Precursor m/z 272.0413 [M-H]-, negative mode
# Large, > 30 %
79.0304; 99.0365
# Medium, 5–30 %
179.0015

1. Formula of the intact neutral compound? C11H10ClF2N3O
2. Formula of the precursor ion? C11H9ClF2N3O-
3. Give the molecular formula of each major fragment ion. 179.0015 C8H4ClN2O-
4. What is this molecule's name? 5-(3-chlorophenyl)-N-(2,2-difluoropropyl)-1,3,4-oxadiazol-2-amine
5. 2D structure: c1(-c2nnc(NCC(C)(F)F)o2)cccc(Cl)c1
6. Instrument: Bruker timsTOF Pro 2
7. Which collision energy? 60 eV
8. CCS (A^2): 159.4
